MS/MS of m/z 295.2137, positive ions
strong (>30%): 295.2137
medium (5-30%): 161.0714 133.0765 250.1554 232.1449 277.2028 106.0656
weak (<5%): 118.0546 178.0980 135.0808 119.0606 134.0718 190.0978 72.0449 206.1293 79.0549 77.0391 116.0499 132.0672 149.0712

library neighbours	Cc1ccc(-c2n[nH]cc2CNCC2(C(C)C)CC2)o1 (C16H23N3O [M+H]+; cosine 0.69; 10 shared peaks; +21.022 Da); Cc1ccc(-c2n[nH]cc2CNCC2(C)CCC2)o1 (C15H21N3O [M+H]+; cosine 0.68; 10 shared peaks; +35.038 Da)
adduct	[M+H]+
neutral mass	294.2056
candidate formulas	C8H26N10S (+0.5 ppm), C12H27FN4O3 (-1.0 ppm), C15H26N4O2 (+2.9 ppm), C8H23FN10O (+8.1 ppm); 10 CHNOPSFCl formulas within 10 ppm
formula	C15H26N4O2
precursor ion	C15H27N4O2+
neutral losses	C2H7N (dimethylamine or ethylamine) to 250.1554
smiles	c1(C2CCCN(CC(O)CC)C2)n[nH]cc1C(=O)N(C)C
instrument	Bruker timsTOF Pro 2
collision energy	stepped 20/40/60 eV
ccs	171.2
